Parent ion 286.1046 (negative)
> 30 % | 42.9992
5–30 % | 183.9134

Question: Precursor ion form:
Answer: [M-H]-
Question: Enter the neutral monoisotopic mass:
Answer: 287.1118
Question: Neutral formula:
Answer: C18H14BNO2
Question: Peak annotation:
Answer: 42.9992 BO2-
Question: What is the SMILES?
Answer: c1cc(B(O)O)ccc1-n1c2ccccc2c2ccccc21
Question: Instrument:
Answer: Orbitrap ID-X
Question: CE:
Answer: NCE 30
